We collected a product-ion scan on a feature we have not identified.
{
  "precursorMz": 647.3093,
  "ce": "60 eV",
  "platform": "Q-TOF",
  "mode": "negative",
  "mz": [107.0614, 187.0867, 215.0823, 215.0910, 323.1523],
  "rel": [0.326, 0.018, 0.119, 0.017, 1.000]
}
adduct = [2M-H]-
formula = C18H20N4O2
smiles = C1CCC(=O)N1c1cccc(CNC(=O)c2cc(C3CC3)[nH]n2)c1
